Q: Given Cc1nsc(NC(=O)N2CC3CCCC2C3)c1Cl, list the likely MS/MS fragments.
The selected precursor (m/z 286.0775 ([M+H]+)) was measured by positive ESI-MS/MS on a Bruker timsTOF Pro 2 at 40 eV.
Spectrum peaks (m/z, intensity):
          Mass    Rel. Int. %            ion
        95.086            100         C7H11+
       138.092             55       C8H12NO+
       174.973             25    C5H4ClN2OS+
        93.071             17          C7H9+
       110.097             15        C7H12N+
       112.113              7        C7H14N+
        81.071              7          C6H9+
        67.055              6          C5H7+
        94.068              5
       286.078              4  C12H17ClN3OS+
       120.081              4        C8H10N+
        91.055              4          C7H7+
       148.994              3     C4H6ClN2S+
       109.066              3         C7H9O+
        77.039              3          C6H5+
        95.050              2         C6H7O+
